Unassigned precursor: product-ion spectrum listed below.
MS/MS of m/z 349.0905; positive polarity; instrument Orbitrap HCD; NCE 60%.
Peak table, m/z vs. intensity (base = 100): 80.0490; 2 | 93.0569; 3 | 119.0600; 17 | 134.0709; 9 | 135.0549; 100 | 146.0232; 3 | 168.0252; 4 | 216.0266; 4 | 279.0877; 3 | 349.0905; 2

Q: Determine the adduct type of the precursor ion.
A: [M+H]+
Q: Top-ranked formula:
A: C16H11F3N4O2
Q: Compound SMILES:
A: Cc1ccc(-c2noc(-c3ccccc3NC(=O)C(F)(F)F)n2)cn1
